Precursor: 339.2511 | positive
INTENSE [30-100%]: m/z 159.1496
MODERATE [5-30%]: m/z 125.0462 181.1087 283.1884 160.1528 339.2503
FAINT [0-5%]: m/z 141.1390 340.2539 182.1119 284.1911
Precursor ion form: [M+H]+
Chemical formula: C16H30N6O2
Determine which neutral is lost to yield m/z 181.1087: C8H18N2O
Elucidated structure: CC(C)(O)CN1CCN(C(=O)NCc2ncnn2C(C)(C)C)CC1
Chemical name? N-[(1-tert-butyl-1H-1,2,4-triazol-5-yl)methyl]-4-(2-hydroxy-2-methylpropyl)piperazine-1-carboxamide
Which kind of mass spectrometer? Bruker timsTOF Pro 2
Which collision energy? 20 eV
CCS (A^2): 188.7
